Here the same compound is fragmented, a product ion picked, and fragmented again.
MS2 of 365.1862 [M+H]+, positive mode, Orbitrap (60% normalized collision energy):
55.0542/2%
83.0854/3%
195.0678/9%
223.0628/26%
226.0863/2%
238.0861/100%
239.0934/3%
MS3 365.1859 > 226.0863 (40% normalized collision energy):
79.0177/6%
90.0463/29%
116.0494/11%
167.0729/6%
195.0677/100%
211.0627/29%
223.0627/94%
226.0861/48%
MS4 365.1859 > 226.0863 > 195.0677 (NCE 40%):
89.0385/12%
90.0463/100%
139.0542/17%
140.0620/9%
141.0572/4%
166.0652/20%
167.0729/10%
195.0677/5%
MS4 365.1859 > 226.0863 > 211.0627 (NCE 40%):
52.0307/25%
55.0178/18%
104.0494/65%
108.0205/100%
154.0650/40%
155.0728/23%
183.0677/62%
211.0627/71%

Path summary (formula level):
C22H25N2O3+ -(C8H13NO)-> C14H12NO2+ -(CH3O)-> C13H9NO+
C22H25N2O3+ -(C8H13NO)-> C14H12NO2+ -(CH3)-> C13H9NO2+
{"formula": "C22H24N2O3", "smiles": "c1cc(CNC(=O)C2CCCCC2)ccc1-c1nc2cc(OC)ccc2o1"}
